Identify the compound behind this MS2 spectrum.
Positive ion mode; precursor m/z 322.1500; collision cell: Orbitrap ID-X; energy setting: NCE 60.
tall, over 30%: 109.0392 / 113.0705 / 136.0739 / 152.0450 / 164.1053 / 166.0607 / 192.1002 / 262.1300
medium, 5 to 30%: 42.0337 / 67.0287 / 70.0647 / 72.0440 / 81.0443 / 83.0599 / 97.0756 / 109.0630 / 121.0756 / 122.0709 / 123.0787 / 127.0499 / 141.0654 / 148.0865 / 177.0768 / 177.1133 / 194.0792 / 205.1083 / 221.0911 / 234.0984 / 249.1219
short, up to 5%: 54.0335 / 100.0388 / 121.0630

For [M+H]+ the neutral molecule weighs 322.1500 - 1.0073 = 321.1427.
Accurate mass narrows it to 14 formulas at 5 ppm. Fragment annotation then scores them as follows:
C9H20ClN9O2 -0.4 ppm, 74%
C14H19N5O4 -3.1 ppm, 97%
C12H18F3N5O2 +4.6 ppm, 85%
The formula C14H19N5O4 best accounts for the observed fragments, at -3.1 ppm and RDBE 8.
Proposed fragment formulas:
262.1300 C12H16N5O2+, loss of C2H4O2
234.0984 C10H12N5O2+, loss of C4H8O2
194.0792 C8H10N4O2+, loss of C6H10NO2
177.0768 C8H9N4O+, loss of C6H11NO3
136.0739 C6H8N4+, loss of C8H12NO4
70.0647 C4H8N+, loss of C10H12N4O4; pyrrolinium (proline/pyrrolidine immonium)
54.0335 C3H4N+, loss of C11H16N4O4
42.0337 C2H4N+, loss of C12H16N4O4
Formula C14H19N5O4 - structure C(C(=O)OC)n1c(N2CCCC2)nc2c1c(=O)n(C)c(=O)n2C.
